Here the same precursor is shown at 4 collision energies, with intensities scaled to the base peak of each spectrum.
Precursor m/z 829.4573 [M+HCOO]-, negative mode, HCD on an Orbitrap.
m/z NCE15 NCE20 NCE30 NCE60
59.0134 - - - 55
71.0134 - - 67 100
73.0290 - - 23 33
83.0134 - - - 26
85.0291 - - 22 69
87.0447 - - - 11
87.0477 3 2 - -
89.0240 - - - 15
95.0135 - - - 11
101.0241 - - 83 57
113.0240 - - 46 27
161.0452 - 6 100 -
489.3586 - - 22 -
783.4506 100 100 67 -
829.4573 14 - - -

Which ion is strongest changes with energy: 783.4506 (C41H67O14-) at the low end, 71.0134 (C3H3O2-) at the high end.
formula: C41H68O14
class: Lipids and lipid-like molecules > Steroids and steroid derivatives > Steroidal glycosides
smiles: O(C1OC(CO)C(O)C(O)C1O)C1C(OC2CCC34CC35CCC3(C)C(C6(C)CCC(C(C)(C)O)O6)C(O)CC3(C)C5CC(O)C4C2(C)C)OCC(O)C1O
name: Astragaloside III
